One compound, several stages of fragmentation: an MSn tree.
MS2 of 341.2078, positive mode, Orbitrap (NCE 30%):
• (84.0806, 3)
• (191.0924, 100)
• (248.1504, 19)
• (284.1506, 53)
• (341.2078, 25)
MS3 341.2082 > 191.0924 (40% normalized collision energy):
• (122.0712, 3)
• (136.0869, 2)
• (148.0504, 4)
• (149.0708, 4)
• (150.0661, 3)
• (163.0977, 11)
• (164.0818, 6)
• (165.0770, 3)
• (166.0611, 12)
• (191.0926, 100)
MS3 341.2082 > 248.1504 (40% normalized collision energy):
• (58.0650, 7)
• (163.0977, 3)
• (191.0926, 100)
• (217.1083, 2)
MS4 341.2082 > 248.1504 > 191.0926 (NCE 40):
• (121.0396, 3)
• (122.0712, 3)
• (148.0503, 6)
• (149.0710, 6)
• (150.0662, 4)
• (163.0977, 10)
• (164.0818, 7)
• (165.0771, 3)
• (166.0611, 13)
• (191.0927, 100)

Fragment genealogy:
C18H25N6O+ -(C9H14N2)-> C9H11N4O+
C18H25N6O+ -(C6H7N)-> C12H18N5O+ -(C3H7N)-> C9H11N4O+
{"adduct": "[M+H]+", "formula": "C18H24N6O", "smiles": "Cc1nc(N2CCN(C)CC2)nc(C)c1NC(=O)Nc1ccccc1"}
